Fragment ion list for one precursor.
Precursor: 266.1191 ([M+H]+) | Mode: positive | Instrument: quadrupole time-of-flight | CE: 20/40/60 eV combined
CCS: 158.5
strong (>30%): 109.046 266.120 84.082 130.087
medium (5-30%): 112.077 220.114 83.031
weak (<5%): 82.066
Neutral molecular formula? C14H16FNO3
Translate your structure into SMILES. CC1(C(=O)O)CCN(C(=O)Cc2cccc(F)c2)C1
